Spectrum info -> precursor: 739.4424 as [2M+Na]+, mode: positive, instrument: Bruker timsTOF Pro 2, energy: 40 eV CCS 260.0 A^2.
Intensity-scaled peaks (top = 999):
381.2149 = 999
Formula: C21H30N2O3
Fragments: 381.2149 C21H30N2NaO3+
